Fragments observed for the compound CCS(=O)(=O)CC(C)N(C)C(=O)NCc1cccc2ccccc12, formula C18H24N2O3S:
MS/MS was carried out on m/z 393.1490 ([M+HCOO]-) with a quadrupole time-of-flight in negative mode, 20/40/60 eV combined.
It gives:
[213.104, 1000]
[127.054, 203]
[133.034, 118]
[156.083, 53]
[156.080, 36]
Collision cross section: 188.7
